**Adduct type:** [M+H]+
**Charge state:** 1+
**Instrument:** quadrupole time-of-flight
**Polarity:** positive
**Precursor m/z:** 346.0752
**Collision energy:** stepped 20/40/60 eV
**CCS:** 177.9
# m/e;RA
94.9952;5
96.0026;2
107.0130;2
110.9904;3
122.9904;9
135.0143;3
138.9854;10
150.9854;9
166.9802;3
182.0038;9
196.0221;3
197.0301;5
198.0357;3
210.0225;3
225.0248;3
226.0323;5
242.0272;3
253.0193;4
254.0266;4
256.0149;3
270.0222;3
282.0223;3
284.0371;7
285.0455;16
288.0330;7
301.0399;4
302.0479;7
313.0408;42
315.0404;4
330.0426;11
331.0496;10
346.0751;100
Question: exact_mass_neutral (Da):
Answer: 345.0671
Question: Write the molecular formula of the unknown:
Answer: C17H15NO5S
Question: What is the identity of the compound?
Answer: methyl 5-[2-(2,3-dimethoxyphenyl)-1,3-thiazol-4-yl]furan-3-carboxylate
Question: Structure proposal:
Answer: O(C)c1c(OC)cccc1-c1nc(-c2cc(C(=O)OC)co2)cs1
